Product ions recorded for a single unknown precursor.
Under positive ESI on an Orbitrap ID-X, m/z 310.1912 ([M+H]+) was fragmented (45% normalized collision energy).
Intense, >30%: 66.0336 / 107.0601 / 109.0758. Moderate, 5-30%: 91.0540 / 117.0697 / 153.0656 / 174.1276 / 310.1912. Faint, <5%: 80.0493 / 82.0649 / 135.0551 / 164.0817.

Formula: C19H23N3O
Smiles: C1CC(Cc2ccccc2)CCN1C(=O)c1ncnc(C)c1C
